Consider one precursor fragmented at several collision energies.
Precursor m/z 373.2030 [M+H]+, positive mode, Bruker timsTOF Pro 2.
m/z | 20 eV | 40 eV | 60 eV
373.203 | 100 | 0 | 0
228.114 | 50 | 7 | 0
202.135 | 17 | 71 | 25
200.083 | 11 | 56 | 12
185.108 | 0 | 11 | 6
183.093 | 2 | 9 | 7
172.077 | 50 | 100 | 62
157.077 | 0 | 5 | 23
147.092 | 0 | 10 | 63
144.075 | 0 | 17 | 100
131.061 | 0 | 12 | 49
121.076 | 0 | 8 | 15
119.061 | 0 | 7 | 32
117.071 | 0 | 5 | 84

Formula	C23H24N4O
Smiles	Cc1ccc2[nH]c(C(=O)N3CCC(c4c[nH]c5ncccc45)CC3)cc2c1C
Name	4,5-dimethyl-2-(4-{1H-pyrrolo[2,3-b]pyridin-3-yl}piperidine-1-carbonyl)-1H-indole
